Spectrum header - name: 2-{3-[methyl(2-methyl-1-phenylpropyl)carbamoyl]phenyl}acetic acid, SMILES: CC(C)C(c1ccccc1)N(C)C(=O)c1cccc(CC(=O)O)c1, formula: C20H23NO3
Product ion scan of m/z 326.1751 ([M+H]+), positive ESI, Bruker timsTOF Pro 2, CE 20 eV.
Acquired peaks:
133.102 100 C10H13+
194.082 91 C10H12NO3+
91.055 51 C7H7+
148.076 11 C9H10NO+
326.174 10 C20H24NO3+
105.070 5 C8H9+
CCS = 180.0
